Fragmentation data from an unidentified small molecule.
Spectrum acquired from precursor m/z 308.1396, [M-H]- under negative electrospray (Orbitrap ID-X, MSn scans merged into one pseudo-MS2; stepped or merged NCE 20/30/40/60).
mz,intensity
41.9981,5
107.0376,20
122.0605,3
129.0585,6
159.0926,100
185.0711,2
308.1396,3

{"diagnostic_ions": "41.9981 = cyanate", "formula": "C18H19N3O2", "groups": "methoxy; urea; benzene ring; indole", "smiles": "COc1ccccc1NC(=O)NCCc1c[nH]c2ccccc12"}
